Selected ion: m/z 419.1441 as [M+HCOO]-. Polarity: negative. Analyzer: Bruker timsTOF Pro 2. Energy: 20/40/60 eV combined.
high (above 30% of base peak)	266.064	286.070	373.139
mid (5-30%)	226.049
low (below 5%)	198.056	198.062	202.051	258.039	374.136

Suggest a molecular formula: C17H21F3N2O4
Fragment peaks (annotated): 373.139 C17H20F3N2O4-; 286.070 C13H11F3NO3-; 226.049 C11H7F3NO-; 198.056 C12H8NO2-
Can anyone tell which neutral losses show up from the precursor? CH2O2 (formic acid from the adduct) to 373.139
Compound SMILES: c1cc(CNC(=O)CCC(=O)N2CCOCC2)cc(OCC(F)(F)F)c1
Identify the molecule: 4-(morpholin-4-yl)-4-oxo-N-{[3-(2,2,2-trifluoroethoxy)phenyl]methyl}butanamide
